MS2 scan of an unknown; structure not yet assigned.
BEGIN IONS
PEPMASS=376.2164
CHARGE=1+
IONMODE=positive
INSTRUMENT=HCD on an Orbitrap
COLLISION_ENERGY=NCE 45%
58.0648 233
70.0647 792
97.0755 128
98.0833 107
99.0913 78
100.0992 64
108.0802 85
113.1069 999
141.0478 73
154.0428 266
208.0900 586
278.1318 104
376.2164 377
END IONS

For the [M+H]+ case the neutral comes to 376.2164 - 1.0073 = 375.2091 Da.
The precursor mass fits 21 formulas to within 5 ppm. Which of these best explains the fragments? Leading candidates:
C19H29N5OS -0.4 ppm, 100%
C18H31ClFN3O2 +0.6 ppm, 100%
C17H31FN3O3P +1.1 ppm, 100%
C16H27F2N5O3 +2.5 ppm, 98%
Candidate C19H29N5OS preferred (-0.4 ppm, RDBE 8); candidates such as C18H31ClFN3O2 achieve the same coverage only with more heteroatom kinds.
How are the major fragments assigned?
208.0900 C10H14N3S+, loss of C9H16N2O
154.0428 C6H8N3S+, loss of C13H22N2O
113.1069 C6H13N2+, loss of C13H17N3OS
70.0647 C4H8N+, loss of C15H22N4OS
58.0648 C3H8N+, loss of C16H22N4OS
Structural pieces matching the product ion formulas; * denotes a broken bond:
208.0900 *C1CCN(c2nc(C3CC3)ns2)CC1
113.1069 *CN1CCN(C)CC1
Hence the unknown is CN1CCN(CC#CCOC2CCN(c3nc(C4CC4)ns3)CC2)CC1, corresponding to C19H29N5OS.
